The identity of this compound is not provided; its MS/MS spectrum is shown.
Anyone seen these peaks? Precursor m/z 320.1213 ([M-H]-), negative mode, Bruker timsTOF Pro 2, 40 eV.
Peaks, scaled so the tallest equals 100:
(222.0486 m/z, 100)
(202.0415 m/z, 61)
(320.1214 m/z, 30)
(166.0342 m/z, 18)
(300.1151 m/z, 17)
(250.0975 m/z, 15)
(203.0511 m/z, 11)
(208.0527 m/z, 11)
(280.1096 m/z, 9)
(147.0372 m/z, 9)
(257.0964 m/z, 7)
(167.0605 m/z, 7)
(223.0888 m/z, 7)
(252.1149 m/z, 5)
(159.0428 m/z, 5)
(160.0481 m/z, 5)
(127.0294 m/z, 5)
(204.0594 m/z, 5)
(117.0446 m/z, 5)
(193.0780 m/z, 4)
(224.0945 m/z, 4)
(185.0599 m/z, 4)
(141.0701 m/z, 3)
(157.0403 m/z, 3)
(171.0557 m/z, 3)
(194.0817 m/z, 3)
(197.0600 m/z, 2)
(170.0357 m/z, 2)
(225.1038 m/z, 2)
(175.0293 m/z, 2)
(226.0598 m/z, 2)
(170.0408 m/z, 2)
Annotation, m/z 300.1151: C16H15FN3O2-. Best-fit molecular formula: C16H17F2N3O2. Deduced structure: O=C(c1cccc2[nH]c(C(F)F)nc12)N1CC(C2CCOC2)C1.
